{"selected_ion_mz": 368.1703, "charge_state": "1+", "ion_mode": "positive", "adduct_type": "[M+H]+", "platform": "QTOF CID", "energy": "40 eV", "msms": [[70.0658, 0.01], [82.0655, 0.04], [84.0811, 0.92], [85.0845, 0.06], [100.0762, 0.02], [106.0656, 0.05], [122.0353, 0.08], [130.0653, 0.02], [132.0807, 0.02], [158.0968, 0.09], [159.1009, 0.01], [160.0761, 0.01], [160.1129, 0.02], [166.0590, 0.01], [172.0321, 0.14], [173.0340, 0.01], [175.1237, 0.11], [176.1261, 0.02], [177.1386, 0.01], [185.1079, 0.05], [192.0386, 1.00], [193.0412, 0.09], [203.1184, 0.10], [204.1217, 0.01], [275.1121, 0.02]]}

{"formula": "C17H20F3N5O", "smiles": "O=C(Nc1ccn(CC(F)(F)F)n1)N1CCCC(Nc2ccccc2)C1"}
